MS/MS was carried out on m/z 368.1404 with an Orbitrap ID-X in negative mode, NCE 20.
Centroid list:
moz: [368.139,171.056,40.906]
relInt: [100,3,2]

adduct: [M-H]-
neutral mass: 369.1477
formula: C23H19N3O2
fragments: 171.056 C10H7N2O-
class: Indoles and derivatives / Indoles
smiles: O=C1NC(=O)C(c2cn3c4c(cccc24)CCC3)C1c1c[nH]c2ccccc12
name: Tivantinib
